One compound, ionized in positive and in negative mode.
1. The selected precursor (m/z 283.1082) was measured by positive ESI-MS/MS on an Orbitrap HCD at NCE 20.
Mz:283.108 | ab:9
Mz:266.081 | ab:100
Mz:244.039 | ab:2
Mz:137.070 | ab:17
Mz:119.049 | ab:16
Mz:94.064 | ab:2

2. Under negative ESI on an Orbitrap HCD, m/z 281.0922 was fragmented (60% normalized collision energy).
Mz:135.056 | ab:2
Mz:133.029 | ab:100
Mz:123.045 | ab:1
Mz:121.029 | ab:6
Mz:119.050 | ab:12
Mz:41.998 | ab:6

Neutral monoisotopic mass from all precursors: 282.1009 from 283.1082 as [M+H]+; 282.0995 from 281.0922 as [M-H]-.
MolecularFormula: C16H14N2O3. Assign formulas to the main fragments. from the [M-H]- precursor, 133.029 C8H5O2-, 119.050 C8H7O-, 41.998 CNO-. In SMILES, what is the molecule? NC(=O)c1cccc(NC(=O)C2COc3ccccc32)c1.
